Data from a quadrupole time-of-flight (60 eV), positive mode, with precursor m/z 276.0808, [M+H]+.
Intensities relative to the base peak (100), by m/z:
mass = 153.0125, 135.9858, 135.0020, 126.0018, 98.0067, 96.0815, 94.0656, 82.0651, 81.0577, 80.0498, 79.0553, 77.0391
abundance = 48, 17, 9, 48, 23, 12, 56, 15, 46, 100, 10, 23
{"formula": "C13H13N3O2S", "smiles": "CC(C)c1cnc(Cn2cnc3ccsc3c2=O)o1"}
